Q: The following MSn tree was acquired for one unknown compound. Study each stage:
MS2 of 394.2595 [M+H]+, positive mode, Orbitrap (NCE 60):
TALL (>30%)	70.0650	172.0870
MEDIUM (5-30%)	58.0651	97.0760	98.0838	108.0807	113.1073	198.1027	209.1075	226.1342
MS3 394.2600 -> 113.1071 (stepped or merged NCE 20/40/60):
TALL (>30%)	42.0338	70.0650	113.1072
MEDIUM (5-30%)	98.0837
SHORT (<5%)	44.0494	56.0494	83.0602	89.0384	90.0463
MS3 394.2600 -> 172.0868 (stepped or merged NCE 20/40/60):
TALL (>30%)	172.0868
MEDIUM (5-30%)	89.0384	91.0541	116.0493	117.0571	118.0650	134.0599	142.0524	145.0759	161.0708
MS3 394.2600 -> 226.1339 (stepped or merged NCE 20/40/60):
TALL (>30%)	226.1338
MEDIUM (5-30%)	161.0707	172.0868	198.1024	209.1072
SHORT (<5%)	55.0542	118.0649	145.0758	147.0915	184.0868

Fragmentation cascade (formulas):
C23H32N5O+ -(C17H19N3O)-> C6H13N2+
C23H32N5O+ -(C13H22N2O)-> C10H10N3+
C23H32N5O+ -(C9H16N2O)-> C14H16N3+
Question: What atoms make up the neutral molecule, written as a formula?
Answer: C23H31N5O
Question: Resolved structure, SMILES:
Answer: C(#N)c1cc2c(nc1N1CCC(OCC#CCN3CCN(C)CC3)CC1)CCC2
